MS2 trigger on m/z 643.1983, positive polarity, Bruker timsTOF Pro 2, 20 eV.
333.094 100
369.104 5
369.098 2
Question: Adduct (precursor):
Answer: [2M+Na]+
Question: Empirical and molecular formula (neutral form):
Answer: C14H13F3N4O
